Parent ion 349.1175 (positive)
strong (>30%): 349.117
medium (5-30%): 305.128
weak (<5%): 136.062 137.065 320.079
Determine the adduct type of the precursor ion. [M+H]+. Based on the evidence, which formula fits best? C20H16N2O4. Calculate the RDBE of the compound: 14. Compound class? Alkaloids and derivatives / Camptothecins. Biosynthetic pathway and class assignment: Alkaloids / Tryptophan alkaloids. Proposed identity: camptothecin. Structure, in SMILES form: CCC1(O)C(=O)OCc2c1cc1n(c2=O)Cc2cc3ccccc3nc2-1. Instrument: Orbitrap ID-X. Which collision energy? NCE 20%.
